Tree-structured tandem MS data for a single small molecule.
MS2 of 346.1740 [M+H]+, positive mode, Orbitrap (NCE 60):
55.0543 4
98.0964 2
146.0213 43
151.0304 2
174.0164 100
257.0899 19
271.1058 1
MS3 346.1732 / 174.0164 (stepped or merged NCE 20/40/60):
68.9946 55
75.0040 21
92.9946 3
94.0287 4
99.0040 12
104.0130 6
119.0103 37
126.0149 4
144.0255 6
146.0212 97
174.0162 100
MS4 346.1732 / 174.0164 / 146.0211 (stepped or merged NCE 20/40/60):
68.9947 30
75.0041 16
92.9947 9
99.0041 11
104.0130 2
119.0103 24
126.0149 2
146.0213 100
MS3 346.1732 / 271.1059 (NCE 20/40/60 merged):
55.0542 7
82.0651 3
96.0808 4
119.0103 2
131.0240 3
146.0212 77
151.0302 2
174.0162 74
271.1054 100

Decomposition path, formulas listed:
C16H23F3N3O2+, minus C9H20N2O gives C7H3F3NO+, minus CO gives C6H3F3N+
C16H23F3N3O2+, minus C3H9NO gives C13H14F3N2O+
{"formula": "C16H22F3N3O2", "smiles": "CC1CN(C(=O)c2ccncc2C(F)(F)F)CCN1CC(C)(C)O"}
